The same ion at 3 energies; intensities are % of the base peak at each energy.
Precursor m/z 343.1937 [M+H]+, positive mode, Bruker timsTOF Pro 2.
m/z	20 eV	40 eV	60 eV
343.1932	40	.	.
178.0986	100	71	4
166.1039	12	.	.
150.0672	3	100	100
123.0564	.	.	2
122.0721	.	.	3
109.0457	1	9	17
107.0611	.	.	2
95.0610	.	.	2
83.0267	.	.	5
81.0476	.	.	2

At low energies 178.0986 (C9H12N3O+) dominates the spectrum; 150.0672 (C7H8N3O+) does so at high energies.
- What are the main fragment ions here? 178.0986 C9H12N3O+, 166.1039 C10H13FN+, 150.0672 C7H8N3O+, 109.0457 C7H6F+
- Formula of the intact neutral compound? C19H23FN4O
- What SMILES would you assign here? Cn1nc(C2CCC2)cc1NC(=O)N(Cc1cccc(F)c1)C1CC1
